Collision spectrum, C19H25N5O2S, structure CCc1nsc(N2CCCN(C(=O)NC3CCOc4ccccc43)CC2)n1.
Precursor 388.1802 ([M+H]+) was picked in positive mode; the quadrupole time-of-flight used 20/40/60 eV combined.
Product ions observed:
strong (above 30% of base peak) | 105.070 [C8H9+]; 133.066 [C9H9O+]; 256.123 [C10H18N5OS+]
medium (5-30%) | 213.118 [C9H17N4S+]; 239.097 [C10H15N4OS+]; 388.181 [C19H26N5O2S+]
weak (below 5%) | 77.039 [C6H5+]; 79.055 [C6H7+]; 103.055 [C8H7+]; 170.076 [C7H12N3S+]; 211.066 [C8H11N4OS+]
Ion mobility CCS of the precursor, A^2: 185.3
